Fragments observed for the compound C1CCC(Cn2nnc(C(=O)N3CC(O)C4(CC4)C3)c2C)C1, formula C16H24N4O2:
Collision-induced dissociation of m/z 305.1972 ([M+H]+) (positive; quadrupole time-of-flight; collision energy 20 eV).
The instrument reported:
83.0869, 8% (C6H11+) / 124.1132, 7% / 136.1129, 10% / 166.1234, 18% / 177.1027, 4% (C10H13N2O+) / 192.1141, 87% (C10H14N3O+) / 221.1404, 12% (C11H17N4O+) / 231.1863, 25% / 259.1815, 8% / 277.1918, 5% / 287.1873, 100% (C16H23N4O+) / 305.1984, 28% (C16H25N4O2+)
Collision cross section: 177.1
